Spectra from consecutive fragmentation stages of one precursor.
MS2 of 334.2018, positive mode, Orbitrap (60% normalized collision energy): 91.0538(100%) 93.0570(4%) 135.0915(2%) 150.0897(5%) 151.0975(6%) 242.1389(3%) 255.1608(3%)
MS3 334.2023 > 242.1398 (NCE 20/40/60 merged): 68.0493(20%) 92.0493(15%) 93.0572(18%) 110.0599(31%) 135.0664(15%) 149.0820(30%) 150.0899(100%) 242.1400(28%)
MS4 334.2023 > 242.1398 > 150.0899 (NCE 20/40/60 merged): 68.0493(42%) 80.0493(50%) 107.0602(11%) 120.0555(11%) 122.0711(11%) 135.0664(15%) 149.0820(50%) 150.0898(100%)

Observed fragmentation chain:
C20H24N5+ -(C7H8)-> C13H16N5+ -(C6H6N)-> C7H10N4+
What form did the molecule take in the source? [M+H]+. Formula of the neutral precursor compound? C20H23N5. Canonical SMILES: n1(Cc2ccccc2)cnnc1C1CCCN(Cc2ccccn2)C1.
